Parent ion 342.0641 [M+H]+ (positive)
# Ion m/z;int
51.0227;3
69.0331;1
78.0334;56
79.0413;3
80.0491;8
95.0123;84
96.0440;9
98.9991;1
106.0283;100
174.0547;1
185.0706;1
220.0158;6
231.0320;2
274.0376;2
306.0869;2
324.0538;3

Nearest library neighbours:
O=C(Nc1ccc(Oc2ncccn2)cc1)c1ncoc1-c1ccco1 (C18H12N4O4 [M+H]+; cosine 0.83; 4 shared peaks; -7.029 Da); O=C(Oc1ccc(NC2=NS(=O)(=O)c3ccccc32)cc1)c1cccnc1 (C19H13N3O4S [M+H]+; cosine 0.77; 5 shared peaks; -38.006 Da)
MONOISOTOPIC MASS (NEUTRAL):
341.0567
What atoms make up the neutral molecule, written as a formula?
C17H12ClN3O3
Fragment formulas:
220.0158 C11H7ClNO2+, 106.0283 C6H4NO+, 95.0123 C5H3O2+, 80.0491 C5H6N+, 78.0334 C5H4N+
Structure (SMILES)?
O=C(Nc1ccc(NC(=O)c2ccco2)c(Cl)c1)c1cccnc1
Which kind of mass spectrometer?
Orbitrap ID-X
CE:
NCE 60%
